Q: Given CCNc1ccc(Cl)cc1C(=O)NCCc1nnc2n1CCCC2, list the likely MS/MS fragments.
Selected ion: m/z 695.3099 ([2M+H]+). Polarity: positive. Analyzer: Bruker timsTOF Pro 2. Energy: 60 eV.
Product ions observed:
strong [over 30%]: 167.130 [C8H15N4+],182.037 [C9H9ClNO+],348.159 [C17H23ClN5O+]
medium [5 to 30%]: 150.103 [C8H12N3+],164.028,193.109 [C9H13N4O+]
